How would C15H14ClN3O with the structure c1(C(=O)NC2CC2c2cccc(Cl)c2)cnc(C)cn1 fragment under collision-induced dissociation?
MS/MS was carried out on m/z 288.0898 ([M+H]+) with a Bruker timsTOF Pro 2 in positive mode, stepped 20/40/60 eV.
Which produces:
Mass, RelativeIntensity
288.091, 0.13
270.080, 0.32
151.032, 0.64
150.067, 0.13
121.040, 0.45
116.063, 0.41
115.055, 0.46
93.045, 1.00
